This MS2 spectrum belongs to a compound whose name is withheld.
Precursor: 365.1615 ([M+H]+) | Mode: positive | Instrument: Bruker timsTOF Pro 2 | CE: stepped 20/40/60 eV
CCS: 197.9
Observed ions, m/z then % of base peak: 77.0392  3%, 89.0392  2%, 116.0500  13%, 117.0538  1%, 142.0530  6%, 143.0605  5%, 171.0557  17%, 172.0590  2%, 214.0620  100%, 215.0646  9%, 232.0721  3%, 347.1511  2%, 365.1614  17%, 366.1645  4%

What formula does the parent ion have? C20H21N4O3+
Which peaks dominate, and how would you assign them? 214.0620 C11H8N3O2+; 171.0557 C10H7N2O+; 143.0605 C9H7N2+; 142.0530 C9H6N2+; 116.0500 C8H6N+
What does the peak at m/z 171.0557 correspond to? C10H7N2O+
How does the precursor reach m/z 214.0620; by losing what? C9H13NO
Characteristic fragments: 77.0392 = phenyl
Which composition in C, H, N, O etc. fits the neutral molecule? C20H20N4O3
Index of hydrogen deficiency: 13
SMILES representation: CCOc1ccc(NC(=O)c2cc(C(N)=O)n(-c3ccccc3)n2)c(C)c1
What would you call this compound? N3-(4-ethoxy-2-methylphenyl)-1-phenyl-1H-pyrazole-3,5-dicarboxamide
